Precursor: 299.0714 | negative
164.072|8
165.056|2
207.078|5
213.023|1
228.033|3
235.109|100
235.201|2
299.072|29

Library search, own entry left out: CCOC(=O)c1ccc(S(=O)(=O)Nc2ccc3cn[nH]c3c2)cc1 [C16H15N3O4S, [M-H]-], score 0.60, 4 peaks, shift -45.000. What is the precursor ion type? [M-H]-. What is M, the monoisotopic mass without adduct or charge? 300.0780. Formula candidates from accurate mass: C12H16N2O5S (+2.3 ppm), C11H18ClFO6 (+3.6 ppm), C14H17ClO5 (+7.4 ppm); 57 CHNOPSFCl formulas within 10 ppm. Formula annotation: C12H16N2O5S. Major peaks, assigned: 228.033 C9H10NO4S-. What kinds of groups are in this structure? ester; amide; sulfonamide; benzene ring. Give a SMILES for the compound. CCOC(=O)c1ccc(S(=O)(=O)NC(C)C(N)=O)cc1. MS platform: Bruker timsTOF Pro 2. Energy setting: 20 eV. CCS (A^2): 170.9.
